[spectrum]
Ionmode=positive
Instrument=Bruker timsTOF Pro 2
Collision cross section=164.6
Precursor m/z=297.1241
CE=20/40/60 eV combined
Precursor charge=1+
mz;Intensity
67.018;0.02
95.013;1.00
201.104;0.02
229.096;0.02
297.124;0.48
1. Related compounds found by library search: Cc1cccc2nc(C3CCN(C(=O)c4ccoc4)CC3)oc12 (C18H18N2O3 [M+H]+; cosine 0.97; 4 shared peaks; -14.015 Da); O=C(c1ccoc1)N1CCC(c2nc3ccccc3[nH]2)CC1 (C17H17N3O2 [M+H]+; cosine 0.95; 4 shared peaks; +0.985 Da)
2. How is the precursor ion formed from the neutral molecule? [M+H]+
3. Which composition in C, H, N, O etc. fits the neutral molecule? C17H16N2O3
4. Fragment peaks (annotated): 95.013 C5H3O2+
5. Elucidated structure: N1(C(=O)c2ccoc2)CCC(c2nc3ccccc3o2)CC1
